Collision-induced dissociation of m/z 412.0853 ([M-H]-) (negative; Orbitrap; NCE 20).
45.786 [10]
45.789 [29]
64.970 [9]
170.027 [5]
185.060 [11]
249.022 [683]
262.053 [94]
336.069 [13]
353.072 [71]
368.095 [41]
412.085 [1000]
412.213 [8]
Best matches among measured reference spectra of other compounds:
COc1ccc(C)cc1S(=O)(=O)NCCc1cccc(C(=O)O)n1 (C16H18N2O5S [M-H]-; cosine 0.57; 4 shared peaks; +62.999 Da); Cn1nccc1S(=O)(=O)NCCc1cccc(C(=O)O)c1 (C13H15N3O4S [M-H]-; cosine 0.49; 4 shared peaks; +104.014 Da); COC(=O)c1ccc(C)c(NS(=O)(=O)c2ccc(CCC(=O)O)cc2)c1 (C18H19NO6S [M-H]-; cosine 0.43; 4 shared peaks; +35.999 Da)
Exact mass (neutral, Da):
413.0933
Candidate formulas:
C18H17F2NO8 (+0.9 ppm), C24H16ClN3O2 (-1.3 ppm), C21H19NO6S (-1.8 ppm), C15H18F3NO9 (-1.9 ppm), C10H20F4N5O4PS (+3.9 ppm); 109 CHNOPSFCl formulas within 5 ppm
Formula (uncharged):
C21H19NO6S
State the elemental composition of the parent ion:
C21H18NO6S-
Which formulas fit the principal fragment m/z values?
368.095 C20H18NO4S-, 353.072 C19H15NO4S-, 262.053 C13H12NO3S-, 249.022 C12H9O4S-
Compound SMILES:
COc1ccccc1Oc1ccc(S(=O)(=O)NCc2ccc(C(=O)O)cc2)cc1
